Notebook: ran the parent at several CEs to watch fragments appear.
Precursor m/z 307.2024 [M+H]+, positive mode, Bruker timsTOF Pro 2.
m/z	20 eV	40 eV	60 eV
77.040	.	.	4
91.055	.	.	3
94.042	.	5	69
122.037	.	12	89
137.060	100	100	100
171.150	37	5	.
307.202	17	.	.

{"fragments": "171.150 C9H19N2O+, 137.060 C8H9O2+, 122.037 C7H6O2+, 94.042 C6H6O+", "formula": "C17H26N2O3", "smiles": "COc1cc(CN2CCN(C3CCOCC3)CC2)ccc1O"}
